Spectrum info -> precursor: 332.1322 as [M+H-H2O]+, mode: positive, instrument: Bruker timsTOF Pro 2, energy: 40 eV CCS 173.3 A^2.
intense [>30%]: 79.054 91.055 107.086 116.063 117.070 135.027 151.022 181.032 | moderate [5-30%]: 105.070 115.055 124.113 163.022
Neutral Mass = 349.1348
Fragments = 181.032 C9H9O2S+; 151.022 C8H7OS+; 135.027 C8H7S+; 117.070 C9H9+; 116.063 C9H8+; 107.086 C8H11+; 91.055 C7H7+; 79.054 C6H7+
Formula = C18H23NO4S
Rdbe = 8
Groups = amide; sulfone; alcohol; benzene ring
Smiles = c12ccccc1C(C(=O)NCC1(C3(O)CCC3)CC1)CCS2(=O)=O
